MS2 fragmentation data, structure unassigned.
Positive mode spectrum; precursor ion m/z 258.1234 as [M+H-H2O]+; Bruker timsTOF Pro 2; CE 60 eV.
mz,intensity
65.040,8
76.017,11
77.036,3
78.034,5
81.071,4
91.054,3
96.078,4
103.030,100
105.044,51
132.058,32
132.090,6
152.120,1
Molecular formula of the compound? C14H17N3O3. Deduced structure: N#Cc1ccnc(NCC(C(=O)O)C2CCOCC2)c1. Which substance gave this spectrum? 3-[(4-cyanopyridin-2-yl)amino]-2-(oxan-4-yl)propanoic acid.
